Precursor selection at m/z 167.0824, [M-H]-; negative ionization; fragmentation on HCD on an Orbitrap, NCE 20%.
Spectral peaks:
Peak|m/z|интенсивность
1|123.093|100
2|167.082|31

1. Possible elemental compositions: C8H12N2O2 (-1.2 ppm)
2. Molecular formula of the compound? C8H12N2O2
3. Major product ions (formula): 123.093 C7H11N2-
4. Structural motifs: carboxylic acid; imidazole
5. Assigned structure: CC(C)(C)c1[nH]cnc1C(=O)O
